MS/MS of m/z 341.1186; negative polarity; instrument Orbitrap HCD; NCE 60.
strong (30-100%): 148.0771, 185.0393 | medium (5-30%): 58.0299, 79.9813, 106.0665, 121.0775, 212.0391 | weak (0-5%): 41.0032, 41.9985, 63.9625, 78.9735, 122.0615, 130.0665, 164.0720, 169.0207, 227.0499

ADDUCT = [M-H]-
PRECURSOR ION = C15H21N2O5S-
FRAGMENTS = 185.0393 C7H9N2O2S-, 148.0771 C9H10NO-, 106.0665 C7H8N-, 79.9813 H2NO2S-, 58.0299 C2H4NO-
FORMULA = C15H22N2O5S
RDBE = 6
SMILES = CC(=O)Nc1cc(S(=O)(=O)NC(CC(C)C)C(=O)O)ccc1C
NAME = 2-(3-acetamido-4-methylbenzenesulfonamido)-4-methylpentanoic acid
